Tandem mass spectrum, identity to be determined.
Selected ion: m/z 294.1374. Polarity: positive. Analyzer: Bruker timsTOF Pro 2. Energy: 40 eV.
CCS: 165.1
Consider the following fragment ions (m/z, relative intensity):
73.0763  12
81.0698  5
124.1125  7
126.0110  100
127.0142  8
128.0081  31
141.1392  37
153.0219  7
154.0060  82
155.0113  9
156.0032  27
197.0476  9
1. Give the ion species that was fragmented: [M+H]+
2. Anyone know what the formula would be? C15H20ClN3O
3. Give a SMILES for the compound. O=C(Cc1ccc(Cl)cn1)N1CCNCCC12CCC2
